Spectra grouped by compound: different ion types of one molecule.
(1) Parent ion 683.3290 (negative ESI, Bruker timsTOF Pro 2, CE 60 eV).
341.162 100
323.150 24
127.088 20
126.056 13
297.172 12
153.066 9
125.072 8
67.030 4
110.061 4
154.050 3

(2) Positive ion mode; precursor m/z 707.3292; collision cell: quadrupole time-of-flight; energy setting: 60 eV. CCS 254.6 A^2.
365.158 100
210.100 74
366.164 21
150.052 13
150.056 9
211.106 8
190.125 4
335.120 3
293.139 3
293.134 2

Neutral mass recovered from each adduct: 342.1681 from 683.3290 as [2M-H]-, 342.1700 from 707.3292 as [2M+Na]+.
Formula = C18H22N4O3
Fragments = from the [2M-H]- precursor, 341.162 C18H21N4O3-, 297.172 C17H21N4O-, 153.066 C7H9N2O2-, 127.088 C6H11N2O-, 126.056 C6H8NO2-
Smiles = O=C(CN1CCCC1C(=O)O)NCc1ccccc1Cn1cccn1
